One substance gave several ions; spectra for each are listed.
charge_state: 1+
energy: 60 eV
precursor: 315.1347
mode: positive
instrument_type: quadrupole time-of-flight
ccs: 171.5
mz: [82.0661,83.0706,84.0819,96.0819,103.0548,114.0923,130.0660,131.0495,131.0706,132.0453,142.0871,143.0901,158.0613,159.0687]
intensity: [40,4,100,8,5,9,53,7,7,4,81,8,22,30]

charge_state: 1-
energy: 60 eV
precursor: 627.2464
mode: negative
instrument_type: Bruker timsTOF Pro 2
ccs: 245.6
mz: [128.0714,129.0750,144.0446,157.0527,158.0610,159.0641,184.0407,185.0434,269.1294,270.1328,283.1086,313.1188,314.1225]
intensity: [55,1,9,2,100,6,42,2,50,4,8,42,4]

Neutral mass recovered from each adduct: 314.1274 from 315.1347 as [M+H]+; 314.1268 from 627.2464 as [2M-H]-.
1. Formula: C17H18N2O4
2. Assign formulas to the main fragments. from the [2M-H]- precursor, 313.1188 C17H17N2O4-; 269.1294 C16H17N2O2-; 184.0407 C11H6NO2-; 158.0610 C10H8NO-; 128.0714 C6H10NO2-
3. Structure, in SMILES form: CC1(C(=O)O)CCN(C(=O)Cn2ccc(=O)c3ccccc32)C1
4. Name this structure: 3-methyl-1-[2-(4-oxo-1,4-dihydroquinolin-1-yl)acetyl]pyrrolidine-3-carboxylic acid
